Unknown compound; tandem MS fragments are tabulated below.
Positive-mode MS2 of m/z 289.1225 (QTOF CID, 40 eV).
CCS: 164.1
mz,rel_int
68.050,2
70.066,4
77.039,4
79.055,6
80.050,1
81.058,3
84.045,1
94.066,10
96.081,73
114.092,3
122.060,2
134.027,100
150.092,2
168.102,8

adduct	[M+H]+
formula	C12H20N2O4S
smiles	O=C(CCN1CCCS1(=O)=O)N1CC(O)C2(CC2)C1
